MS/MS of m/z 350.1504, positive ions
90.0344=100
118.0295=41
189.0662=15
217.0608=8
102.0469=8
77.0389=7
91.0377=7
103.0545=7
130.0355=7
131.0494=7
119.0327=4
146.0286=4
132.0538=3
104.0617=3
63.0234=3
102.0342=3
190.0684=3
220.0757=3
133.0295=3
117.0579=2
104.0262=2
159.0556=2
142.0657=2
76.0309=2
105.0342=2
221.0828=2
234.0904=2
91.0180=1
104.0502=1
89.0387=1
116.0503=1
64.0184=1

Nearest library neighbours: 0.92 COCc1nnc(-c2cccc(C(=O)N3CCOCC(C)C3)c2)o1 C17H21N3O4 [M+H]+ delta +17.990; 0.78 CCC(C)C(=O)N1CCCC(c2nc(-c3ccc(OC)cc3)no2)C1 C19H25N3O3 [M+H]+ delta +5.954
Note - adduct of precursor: [M+H]+
State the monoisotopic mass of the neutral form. 349.1426
Formulas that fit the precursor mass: C13H24F4NO3P (+0.4 ppm), C20H19N3O3 (+1.4 ppm), C12H20F5N3O3 (+1.8 ppm), C11H24N7O2PS (-5.3 ppm); 64 CHNOPSFCl formulas within 10 ppm
Based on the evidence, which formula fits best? C20H19N3O3
Note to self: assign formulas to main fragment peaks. 217.0608 C11H9N2O3+; 189.0662 C10H9N2O2+; 118.0295 C7H4NO+; 102.0469 C8H6+; 90.0344 C6H4N+
Enter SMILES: COCc1nnc(-c2cccc(C(=O)N3CCc4ccc(C)cc43)c2)o1
Which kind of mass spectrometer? Bruker timsTOF Pro 2
Energy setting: 60 eV
CCS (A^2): 188.6
